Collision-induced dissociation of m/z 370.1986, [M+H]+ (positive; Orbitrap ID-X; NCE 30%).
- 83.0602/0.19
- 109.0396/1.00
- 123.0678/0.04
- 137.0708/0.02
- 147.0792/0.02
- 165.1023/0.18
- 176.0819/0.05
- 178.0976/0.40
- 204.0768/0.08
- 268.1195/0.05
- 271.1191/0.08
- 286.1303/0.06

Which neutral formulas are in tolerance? C18H23N7O2 (0.0 ppm), C10H24F5N7O2 (+0.4 ppm), C10H27N9O4S (+1.8 ppm), C15H29F2N3O3S (+4.2 ppm); 25 CHNOPSFCl formulas within 5 ppm. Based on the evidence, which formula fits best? C18H23N7O2. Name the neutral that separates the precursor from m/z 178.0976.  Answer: C9H12N4O. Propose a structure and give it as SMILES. Cc1c(C(=O)Nc2ccc(OC)c(-n3nnnc3C)c2)cnn1C(C)(C)C.
